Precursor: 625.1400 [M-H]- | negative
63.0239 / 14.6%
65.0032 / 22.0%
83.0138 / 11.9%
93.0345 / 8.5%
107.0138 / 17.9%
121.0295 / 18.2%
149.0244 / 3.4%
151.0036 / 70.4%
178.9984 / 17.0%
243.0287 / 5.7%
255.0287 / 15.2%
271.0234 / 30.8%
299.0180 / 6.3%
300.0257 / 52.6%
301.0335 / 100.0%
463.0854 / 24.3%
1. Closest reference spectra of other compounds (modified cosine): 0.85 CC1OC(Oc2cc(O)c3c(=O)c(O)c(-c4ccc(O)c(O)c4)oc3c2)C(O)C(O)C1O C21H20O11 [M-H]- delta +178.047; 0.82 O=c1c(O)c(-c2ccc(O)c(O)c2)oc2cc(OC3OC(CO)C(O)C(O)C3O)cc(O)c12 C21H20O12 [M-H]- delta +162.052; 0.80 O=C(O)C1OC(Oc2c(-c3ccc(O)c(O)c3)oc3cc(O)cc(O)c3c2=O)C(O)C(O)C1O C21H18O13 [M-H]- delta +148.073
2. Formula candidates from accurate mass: C28H31FO13S (+0.5 ppm), C27H30O17 (-1.6 ppm), C17H33ClFN8O10PS (+3.6 ppm), C19H29F6N8O3PS2 (+4.3 ppm); 556 CHNOPSFCl formulas within 5 ppm
3. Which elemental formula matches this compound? C27H30O17
4. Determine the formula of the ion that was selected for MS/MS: C27H29O17-
5. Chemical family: Flavonoid glycosides
6. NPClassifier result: Shikimates and Phenylpropanoids > Flavonoids > Flavonols
7. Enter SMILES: O=c1c(OC2OC(CO)C(O)C(O)C2O)c(-c2ccc(OC3OC(CO)C(O)C(O)C3O)c(O)c2)oc2cc(O)cc(O)c12
8. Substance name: Quercetin 3,4'-diglucoside
9. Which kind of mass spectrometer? Orbitrap ID-X, MSn scans merged into one pseudo-MS2
10. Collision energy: merged NCE 20/30/40/60
